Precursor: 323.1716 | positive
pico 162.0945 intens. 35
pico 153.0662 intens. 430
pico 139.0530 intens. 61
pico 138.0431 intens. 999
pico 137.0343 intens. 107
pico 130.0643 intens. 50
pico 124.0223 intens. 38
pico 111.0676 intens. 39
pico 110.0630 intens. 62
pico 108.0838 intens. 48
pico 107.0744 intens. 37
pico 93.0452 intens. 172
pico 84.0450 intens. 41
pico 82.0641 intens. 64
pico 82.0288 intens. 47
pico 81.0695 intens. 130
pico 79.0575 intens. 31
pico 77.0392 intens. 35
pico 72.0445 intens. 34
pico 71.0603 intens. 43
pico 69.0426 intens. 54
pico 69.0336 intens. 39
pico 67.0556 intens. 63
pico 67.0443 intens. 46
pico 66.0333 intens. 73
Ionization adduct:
[M+H]+
Elemental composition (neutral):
C15H22N4O4
SMILES:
COc1c(C(=O)N2CC3COCCC3(C(N)=O)C2)c(C)nn1C
MS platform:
Bruker timsTOF Pro 2
CE:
60 eV
Collision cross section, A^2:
174.0
